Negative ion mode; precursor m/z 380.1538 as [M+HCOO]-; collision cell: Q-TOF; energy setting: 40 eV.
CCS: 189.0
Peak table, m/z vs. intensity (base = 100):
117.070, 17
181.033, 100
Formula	C18H25NO3S
Rdbe	7
Smiles	CC1CCCC(C)C1NC(=O)C1CCS(=O)(=O)c2ccccc21
